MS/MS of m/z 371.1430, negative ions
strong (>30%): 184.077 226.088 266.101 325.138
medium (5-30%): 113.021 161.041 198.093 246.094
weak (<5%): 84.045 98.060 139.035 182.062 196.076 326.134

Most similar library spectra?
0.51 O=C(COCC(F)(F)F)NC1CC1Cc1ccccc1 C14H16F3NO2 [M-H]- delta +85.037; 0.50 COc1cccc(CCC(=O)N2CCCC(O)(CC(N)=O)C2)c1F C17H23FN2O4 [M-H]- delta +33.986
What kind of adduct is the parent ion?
[M+HCOO]-
Candidate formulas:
C16H20F2N2O3 (+1.8 ppm), C11H23FN4O4S (+7.3 ppm), C14H20ClFN6 (+8.0 ppm); 42 CHNOPSFCl formulas within 10 ppm
Formula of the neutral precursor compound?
C16H20F2N2O3
Which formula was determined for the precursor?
C17H21F2N2O5-
What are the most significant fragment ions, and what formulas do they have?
325.138 C16H19F2N2O3-; 266.101 C14H14F2NO2-; 226.088 C14H12NO2-
Assigned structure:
NC(=O)CC1(O)CCCN(C(=O)CCc2cccc(F)c2F)C1
Which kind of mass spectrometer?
Bruker timsTOF Pro 2
CE:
20/40/60 eV combined
CCS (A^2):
181.2
